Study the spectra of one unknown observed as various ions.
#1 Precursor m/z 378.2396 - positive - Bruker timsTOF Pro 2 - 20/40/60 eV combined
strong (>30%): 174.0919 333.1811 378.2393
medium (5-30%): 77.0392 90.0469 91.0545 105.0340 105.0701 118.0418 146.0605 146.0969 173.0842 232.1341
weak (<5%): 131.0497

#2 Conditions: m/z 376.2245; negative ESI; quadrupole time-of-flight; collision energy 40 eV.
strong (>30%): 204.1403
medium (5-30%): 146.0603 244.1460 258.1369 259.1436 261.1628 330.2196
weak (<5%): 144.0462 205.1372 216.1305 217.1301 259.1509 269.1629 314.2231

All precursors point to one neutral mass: 377.2323 from 378.2396 as [M+H]+; 377.2318 from 376.2245 as [M-H]-.
formula	C20H31N3O4
fragments	from the [M+H]+ precursor, 333.1811 C18H25N2O4+; 174.0919 C11H12NO+; 173.0842 C11H11NO+; 146.0605 C9H8NO+; 105.0340 C7H5O+
smiles	CC1CN(Cc2ccc(C(=O)N(CCN(C)C)CC(=O)O)cc2)CC(C)O1
name	2-{N-[2-(dimethylamino)ethyl]-1-{4-[(2,6-dimethylmorpholin-4-yl)methyl]phenyl}formamido}acetic acid
